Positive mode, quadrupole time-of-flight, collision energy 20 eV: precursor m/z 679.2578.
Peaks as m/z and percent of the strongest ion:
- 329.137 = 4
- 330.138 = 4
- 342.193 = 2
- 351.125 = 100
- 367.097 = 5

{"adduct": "[2M+Na]+", "neutral_mass": "328.1336", "formula": "C17H17FN4O2"}
